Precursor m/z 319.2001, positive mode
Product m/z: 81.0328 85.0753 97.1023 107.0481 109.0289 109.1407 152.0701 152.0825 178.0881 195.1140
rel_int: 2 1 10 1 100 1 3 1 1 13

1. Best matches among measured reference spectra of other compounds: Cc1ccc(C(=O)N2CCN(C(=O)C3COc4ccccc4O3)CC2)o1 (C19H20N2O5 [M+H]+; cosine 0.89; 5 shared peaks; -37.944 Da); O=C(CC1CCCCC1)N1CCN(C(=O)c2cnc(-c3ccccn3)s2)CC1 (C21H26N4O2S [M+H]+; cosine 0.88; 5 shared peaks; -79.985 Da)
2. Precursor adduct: [M+H]+
3. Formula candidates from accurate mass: C13H26F4N2O2 (-0.7 ppm), C8H24F2N8O3 (-3.5 ppm), C18H26N2O3 (-4.8 ppm), C13H26N4O5 (+7.9 ppm), C15H27FN2O4 (-8.4 ppm); 18 CHNOPSFCl formulas within 10 ppm
4. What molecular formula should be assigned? C18H26N2O3
5. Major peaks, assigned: 195.1140 C10H15N2O2+, 109.0289 C6H5O2+, 97.1023 C7H13+
6. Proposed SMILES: Cc1cc(C(=O)N2CCN(C(=O)CC3CCCCC3)CC2)co1
7. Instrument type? Bruker timsTOF Pro 2
8. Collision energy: 40 eV
9. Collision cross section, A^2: 257.8
